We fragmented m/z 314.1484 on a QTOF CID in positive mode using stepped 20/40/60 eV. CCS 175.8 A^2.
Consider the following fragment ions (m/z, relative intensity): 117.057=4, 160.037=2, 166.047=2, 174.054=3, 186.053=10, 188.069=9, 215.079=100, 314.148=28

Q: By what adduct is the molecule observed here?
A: [M+H]+
Q: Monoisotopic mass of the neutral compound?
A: 313.1402
Q: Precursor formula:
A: C15H19F3N3O+
Q: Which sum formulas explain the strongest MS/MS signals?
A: 215.079 C10H10F3N2+, 188.069 C9H9F3N+, 186.053 C9H7F3N+
Q: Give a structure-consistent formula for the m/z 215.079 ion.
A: C10H10F3N2+
Q: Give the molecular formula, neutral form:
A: C15H18F3N3O
Q: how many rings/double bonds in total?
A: 7
Q: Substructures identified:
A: amide; tertiary amine; pyridine; trifluoromethyl
Q: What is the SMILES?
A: O=C(CN1CCc2ncc(C(F)(F)F)cc2C1)NCC1CC1
Q: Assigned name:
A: N-(cyclopropylmethyl)-2-[3-(trifluoromethyl)-5,6,7,8-tetrahydro-1,6-naphthyridin-6-yl]acetamide
